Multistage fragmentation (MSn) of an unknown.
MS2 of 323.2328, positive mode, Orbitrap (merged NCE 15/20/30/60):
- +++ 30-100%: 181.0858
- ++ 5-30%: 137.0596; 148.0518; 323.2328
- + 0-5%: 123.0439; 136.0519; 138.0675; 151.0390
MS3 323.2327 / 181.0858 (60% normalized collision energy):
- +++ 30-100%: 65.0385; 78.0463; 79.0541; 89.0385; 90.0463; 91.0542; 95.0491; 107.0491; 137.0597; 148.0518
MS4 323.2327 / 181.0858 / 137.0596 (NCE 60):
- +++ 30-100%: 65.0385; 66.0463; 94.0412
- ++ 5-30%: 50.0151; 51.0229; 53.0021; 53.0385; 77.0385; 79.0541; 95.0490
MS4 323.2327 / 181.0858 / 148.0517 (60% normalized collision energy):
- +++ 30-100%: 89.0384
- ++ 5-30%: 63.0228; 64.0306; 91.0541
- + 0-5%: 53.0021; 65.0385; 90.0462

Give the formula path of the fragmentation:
C18H31N2O3+, minus C8H18N2 gives C10H13O3+, minus C2H4O gives C8H9O2+
C18H31N2O3+, minus C8H18N2 gives C10H13O3+, minus CH5O gives C9H8O2+
adduct	[M+H]+
formula	C18H30N2O3
smiles	CCC(C)N1CCN(Cc2cc(OC)c(OC)c(OC)c2)CC1
